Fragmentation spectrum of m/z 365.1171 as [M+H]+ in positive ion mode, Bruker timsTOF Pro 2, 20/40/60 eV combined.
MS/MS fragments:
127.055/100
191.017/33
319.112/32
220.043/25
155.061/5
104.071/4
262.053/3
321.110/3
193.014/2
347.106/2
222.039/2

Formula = C17H20N2O5S
Fragments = 319.112 C16H19N2O3S+; 220.043 C11H10NO2S+; 191.017 C10H7O2S+; 127.055 C10H7+; 104.071 C4H10NO2+
Neutral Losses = CH2O2 (formic acid (or H2O + CO)) to 319.112
Smiles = O=C(O)C(C)(C)NC(=O)CCNS(=O)(=O)c1ccc2ccccc2c1
